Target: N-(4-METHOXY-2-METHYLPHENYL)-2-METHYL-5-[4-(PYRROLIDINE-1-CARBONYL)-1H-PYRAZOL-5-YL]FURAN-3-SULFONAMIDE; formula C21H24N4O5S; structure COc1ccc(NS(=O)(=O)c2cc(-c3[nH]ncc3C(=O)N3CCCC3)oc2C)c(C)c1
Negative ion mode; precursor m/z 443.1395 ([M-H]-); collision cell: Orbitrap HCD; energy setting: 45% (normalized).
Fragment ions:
>30% at m/z 244.1090 [C13H14N3O2-] 136.0763 [C8H10NO-] 243.1012 121.0528 308.0715.
5-30% at m/z 242.0935 [C13H12N3O2-] 172.0273 428.1173 [C20H20N4O5S-].
